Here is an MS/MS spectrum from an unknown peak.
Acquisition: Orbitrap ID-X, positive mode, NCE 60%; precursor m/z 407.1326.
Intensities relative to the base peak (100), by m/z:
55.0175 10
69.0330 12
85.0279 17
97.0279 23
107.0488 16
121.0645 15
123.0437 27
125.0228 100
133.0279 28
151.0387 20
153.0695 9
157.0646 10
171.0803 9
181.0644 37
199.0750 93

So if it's [M+H]+, the molecule itself is 407.1326 - 1.0073 = 406.1253 Da.
A 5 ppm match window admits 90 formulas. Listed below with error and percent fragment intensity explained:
C19H17F3N4O3 +0.1 ppm, 100%
C17H14N10O3 +0.7 ppm, 100%
C20H22O9 -2.6 ppm, 100%
Rather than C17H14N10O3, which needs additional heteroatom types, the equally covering C20H22O9 is selected (-2.6 ppm, RDBE 10).
Diagnostic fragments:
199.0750 C13H11O2+, loss of C7H12O7
181.0644 C13H9O+, loss of C7H14O8
133.0279 C8H5O2+, loss of C12H18O7
125.0228 C6H5O3+, loss of C14H18O6
123.0437 C7H7O2+, loss of C13H16O7
Each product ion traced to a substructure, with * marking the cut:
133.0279 *C=Cc1cc(O)cc(O)c1*
125.0228 *Oc1c(*)cc(O)cc1O
Superclass/class: Stilbenes / Stilbene glycosides
Hit: tetrahydroxyl diphenylethylene-2-o-glucoside, C20H22O9, OCC1OC(Oc2c(O)cc(O)cc2C=Cc2ccc(O)cc2)C(O)C(O)C1O
